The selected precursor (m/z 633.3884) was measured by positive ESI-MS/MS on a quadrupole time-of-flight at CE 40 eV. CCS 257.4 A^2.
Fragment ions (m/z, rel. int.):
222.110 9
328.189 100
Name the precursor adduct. [2M+Na]+
Formula: C18H27NO3
Predicted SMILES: C#CCC1(COC(=O)CC(C)NC(=O)C2CCCC2)CCC1
